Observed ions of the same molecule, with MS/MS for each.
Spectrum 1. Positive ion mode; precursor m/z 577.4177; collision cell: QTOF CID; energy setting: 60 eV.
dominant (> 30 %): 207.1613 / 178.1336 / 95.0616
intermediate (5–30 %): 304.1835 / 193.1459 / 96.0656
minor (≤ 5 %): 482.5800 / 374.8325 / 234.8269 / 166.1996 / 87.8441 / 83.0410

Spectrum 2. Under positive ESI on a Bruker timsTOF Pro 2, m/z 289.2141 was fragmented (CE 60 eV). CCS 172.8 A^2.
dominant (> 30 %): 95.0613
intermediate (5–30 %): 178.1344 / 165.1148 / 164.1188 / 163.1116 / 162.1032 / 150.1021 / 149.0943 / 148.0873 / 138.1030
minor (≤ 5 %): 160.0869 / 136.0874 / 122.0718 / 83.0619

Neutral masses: 288.2052 from 577.4177 as [2M+H]+, 288.2068 from 289.2141 as [M+H]+.
Formula: C15H24N6
Fragments: from the [2M+H]+ precursor, 207.1613 C11H19N4+; 193.1459 C10H17N4+; 178.1336 C10H16N3+; 95.0616 C5H7N2+
Smiles: CC(C)c1nc(C2CCCCN2Cc2cncn2C)n[nH]1
